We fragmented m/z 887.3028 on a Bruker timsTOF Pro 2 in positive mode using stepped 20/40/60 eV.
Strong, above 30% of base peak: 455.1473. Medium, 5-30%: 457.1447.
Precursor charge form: [2M+Na]+
What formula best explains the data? C21H25ClN4O4
Any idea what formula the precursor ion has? C42H50Cl2N8NaO8+
